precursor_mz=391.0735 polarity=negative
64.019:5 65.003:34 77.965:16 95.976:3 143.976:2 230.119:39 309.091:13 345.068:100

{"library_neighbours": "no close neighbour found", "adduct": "[M+HCOO]-", "formula": "C14H19ClN2O4S", "neutral_losses": "CH2O2 (formic acid from the adduct) to 345.068", "smiles": "CC(NC(=O)c1cc(S(N)(=O)=O)c(Cl)o1)C1CC2CCC1C2", "instrument": "Orbitrap ID-X", "collision_energy": "stepped or merged NCE 15/20/60"}
